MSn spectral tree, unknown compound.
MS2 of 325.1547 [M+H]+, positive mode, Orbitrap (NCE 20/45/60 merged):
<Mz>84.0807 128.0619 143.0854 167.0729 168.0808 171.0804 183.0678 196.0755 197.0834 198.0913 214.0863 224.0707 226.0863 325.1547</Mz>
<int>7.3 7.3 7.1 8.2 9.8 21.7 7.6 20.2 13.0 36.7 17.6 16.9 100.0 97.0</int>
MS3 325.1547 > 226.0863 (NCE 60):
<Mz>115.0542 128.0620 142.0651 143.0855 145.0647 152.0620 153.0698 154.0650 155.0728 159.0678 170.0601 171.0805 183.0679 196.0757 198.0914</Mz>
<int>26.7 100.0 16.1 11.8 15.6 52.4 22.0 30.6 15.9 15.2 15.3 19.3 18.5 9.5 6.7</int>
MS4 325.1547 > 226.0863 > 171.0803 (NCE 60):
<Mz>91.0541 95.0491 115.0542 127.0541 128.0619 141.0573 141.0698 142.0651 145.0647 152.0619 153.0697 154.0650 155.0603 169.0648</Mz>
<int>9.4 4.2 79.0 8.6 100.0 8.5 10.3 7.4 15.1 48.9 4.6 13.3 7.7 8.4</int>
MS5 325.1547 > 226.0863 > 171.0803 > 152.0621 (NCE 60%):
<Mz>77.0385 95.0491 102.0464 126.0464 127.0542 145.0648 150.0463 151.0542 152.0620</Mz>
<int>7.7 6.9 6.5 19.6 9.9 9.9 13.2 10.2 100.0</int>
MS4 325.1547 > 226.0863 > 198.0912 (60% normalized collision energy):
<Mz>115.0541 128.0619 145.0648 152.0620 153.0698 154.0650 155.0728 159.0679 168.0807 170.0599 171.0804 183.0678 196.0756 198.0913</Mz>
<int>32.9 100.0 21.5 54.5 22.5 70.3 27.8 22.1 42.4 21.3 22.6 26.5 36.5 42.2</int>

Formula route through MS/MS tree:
C19H21N2O3+ -(C5H9NO)-> C14H12NO2+ -(C2HNO)-> C12H11O+ -(H3O)-> C12H8+
C19H21N2O3+ -(C5H9NO)-> C14H12NO2+ -(CO)-> C13H12NO+
State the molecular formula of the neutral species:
C19H20N2O3
Report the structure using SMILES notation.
O=C(c1cncc(-c2ccc3c(c2)CCO3)c1)N1CCCC1CO
